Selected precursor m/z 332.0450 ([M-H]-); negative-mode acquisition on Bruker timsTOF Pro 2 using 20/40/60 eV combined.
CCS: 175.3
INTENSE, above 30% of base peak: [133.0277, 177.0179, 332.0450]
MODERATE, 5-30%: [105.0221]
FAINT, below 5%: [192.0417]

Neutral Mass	333.0516
Candidate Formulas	C15H12ClN3O4 (+1.9 ppm), C9H16FNO9S (-2.1 ppm), C11H8ClN9O2 (+10.0 ppm); 87 CHNOPSFCl formulas within 10 ppm
Formula	C15H12ClN3O4
Smiles	Clc1ccc(OC)cc1COC(=O)c1ccc2n[nH]c(=O)n2c1
Name	(2-chloro-5-methoxyphenyl)methyl 3-oxo-2H,3H-[1,2,4]triazolo[4,3-a]pyridine-6-carboxylate
